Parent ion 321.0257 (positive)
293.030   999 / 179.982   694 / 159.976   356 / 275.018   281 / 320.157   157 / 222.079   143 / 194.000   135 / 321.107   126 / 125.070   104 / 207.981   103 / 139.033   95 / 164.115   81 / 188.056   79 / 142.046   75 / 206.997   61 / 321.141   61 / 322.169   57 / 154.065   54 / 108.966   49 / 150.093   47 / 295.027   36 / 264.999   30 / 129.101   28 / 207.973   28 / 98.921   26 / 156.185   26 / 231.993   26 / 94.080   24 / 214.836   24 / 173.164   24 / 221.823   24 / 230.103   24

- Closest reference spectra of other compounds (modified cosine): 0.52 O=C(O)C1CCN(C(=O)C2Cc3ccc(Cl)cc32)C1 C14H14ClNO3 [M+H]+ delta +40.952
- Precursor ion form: [M+H-NH3]+
- Which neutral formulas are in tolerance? C8H12F5N5S2 (-1.4 ppm), C12H11ClF3N3O3 (+2.6 ppm), C14H12ClN3O5 (-4.7 ppm); 101 CHNOPSFCl formulas within 10 ppm
- what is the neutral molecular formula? C12H11ClF3N3O3
- What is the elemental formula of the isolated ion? C12H9ClF3N2O3+
- Determine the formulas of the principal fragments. 293.030 C11H9ClF3N2O2+; 275.018 C11H7ClF3N2O+; 179.982 C6H2ClF3N+; 159.976 C6HClF2N+; 125.070 C6H9N2O+
- Losses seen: CO (carbon monoxide) to 293.030
- From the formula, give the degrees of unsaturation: 7
- Compound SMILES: Clc1cc(C(F)(F)F)cnc1C(=O)NC1(C(N)=O)CCOC1
- Which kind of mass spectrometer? Bruker timsTOF Pro 2
- Collision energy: 20/40/60 eV combined
- CCS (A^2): 168.0
